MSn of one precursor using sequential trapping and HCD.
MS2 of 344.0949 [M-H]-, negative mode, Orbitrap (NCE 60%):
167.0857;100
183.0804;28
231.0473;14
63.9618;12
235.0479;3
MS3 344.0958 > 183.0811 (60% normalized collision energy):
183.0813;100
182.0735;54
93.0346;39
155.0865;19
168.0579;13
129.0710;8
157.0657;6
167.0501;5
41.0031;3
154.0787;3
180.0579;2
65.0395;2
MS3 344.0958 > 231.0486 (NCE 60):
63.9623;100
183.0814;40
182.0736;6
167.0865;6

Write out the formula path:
C18H18NO4S- -(C5H7NO2)-> C13H11O2S-
Question: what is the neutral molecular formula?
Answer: C18H19NO4S
Question: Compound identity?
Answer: ((4'-methyl-[1,1'-biphenyl]-4-yl)sulfonyl)proline
Question: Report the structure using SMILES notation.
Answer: Cc1ccc(-c2ccc(S(=O)(=O)N3CCCC3C(=O)O)cc2)cc1
